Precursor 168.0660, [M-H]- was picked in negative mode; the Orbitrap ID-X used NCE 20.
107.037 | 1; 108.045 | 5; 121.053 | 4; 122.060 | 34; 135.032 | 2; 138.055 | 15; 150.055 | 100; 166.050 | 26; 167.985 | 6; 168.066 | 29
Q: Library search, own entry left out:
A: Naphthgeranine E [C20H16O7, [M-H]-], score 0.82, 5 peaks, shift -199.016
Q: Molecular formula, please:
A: C8H11NO3
Q: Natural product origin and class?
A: Alkaloids > Nicotinic acid alkaloids
Q: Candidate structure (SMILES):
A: Cc1ncc(CO)c(CO)c1O
Q: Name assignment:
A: pyridoxine
Q: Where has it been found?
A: Homo sapiens, Escherichia coli
